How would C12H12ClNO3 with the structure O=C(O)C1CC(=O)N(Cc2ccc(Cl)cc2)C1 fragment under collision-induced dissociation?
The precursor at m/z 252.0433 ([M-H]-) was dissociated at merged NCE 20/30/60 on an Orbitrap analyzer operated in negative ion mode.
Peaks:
+++ (30-100%): m/z 252.042 [C12H11ClNO3-]
++ (5-30%): m/z 135.995 [C7H3ClN-]; 166.006 [C8H5ClNO-]; 208.053 [C11H11ClNO-]; 222.032 [C11H9ClNO2-]
+ (0-5%): m/z 67.966; 138.011 [C7H5ClN-]
